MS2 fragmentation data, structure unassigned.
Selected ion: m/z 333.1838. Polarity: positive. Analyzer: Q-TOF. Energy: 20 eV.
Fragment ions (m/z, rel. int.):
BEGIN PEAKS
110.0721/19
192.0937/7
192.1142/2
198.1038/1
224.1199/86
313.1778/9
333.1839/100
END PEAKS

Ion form [M+H]+; neutral M computed as 333.1838 - 1.0073 = 332.1765.
The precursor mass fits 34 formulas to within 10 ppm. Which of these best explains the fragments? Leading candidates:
C16H21FN6O +1.3 ppm, 100%
C14H26FN4O2P -3.7 ppm, 100%
C9H26FN6O4P +8.4 ppm, 99%
Parsimony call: C16H21FN6O (+1.3 ppm, RDBE 9) beats C14H26FN4O2P, which covers the fragments equally but needs more heteroatom kinds.
Fragment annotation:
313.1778 C16H21N6O+, loss of hydrogen fluoride (FH)
224.1199 C11H15FN3O+, loss of C5H7N3
192.0937 C10H11FN3+, loss of C6H11N3O
Assigned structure c1(N2CC(OC)CC2c2nnc3n2CCC3)ncnc(CC)c1F; molecular formula C16H21FN6O.
